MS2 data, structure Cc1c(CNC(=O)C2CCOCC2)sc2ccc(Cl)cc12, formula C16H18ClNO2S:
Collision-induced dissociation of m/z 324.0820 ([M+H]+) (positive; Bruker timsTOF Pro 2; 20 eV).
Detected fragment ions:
195.0033 : 100 | 113.0601 : 17 | 114.0915 : 15 | 142.0865 : 15 | 85.0649 : 8 | 97.0652 : 4
CCS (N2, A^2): 179.4
